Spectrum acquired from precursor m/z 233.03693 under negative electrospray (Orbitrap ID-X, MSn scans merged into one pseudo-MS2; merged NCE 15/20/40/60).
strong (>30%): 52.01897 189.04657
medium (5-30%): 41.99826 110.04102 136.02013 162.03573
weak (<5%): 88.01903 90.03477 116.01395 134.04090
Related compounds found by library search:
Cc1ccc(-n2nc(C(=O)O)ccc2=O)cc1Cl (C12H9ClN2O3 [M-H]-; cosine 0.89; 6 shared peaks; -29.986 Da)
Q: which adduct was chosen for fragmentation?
[M-H]-
Give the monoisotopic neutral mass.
234.0441
Anyone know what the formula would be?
C11H7FN2O3
Moieties:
carboxylic acid, benzene ring, aryl fluoride
Predicted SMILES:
O=C(O)c1ccc(=O)n(-c2ccc(F)cc2)n1
